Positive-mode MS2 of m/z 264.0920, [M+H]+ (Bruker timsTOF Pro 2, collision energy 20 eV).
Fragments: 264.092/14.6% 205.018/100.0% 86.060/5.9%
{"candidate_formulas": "C8H14FN5O2S (-1.9 ppm), C11H13N5OS (+2.4 ppm), C9H18N3O2PS (-3.8 ppm), C5H13ClF3N7 (-9.8 ppm); 20 CHNOPSFCl formulas within 10 ppm", "formula": "C11H13N5OS", "fragments": "205.018 C8H5N4OS+, 86.060 C4H8NO+", "smiles": "CCN(C)C(=O)Nc1nnc(-c2ccccn2)s1"}
